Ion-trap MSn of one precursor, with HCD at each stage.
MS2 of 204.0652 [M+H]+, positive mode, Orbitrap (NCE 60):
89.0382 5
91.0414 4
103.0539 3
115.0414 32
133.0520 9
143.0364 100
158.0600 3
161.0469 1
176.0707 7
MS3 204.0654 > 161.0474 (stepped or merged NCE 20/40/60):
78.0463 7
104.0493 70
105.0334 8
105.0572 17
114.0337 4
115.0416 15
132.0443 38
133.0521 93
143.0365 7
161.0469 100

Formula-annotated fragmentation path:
C11H10NO3+ -(C2H3O)-> C9H7NO2+
So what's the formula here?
C11H9NO3
What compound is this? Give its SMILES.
COc1nc(C(=O)O)cc2ccccc12
